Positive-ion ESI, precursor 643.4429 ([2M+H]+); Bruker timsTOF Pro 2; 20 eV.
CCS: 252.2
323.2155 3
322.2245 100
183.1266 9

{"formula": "C16H27N5O2", "precursor_ion": "C32H55N10O4+", "fragments": "322.2245 C16H28N5O2+", "smiles": "C1CCC(C(C)NC(=O)N2CC(OC)CC2c2nncn2C)C1", "name": "(2S,4R)-N-[(1S)-1-cyclopentylethyl]-4-methoxy-2-(4-methyl-4H-1,2,4-triazol-3-yl)pyrrolidine-1-carboxamide"}
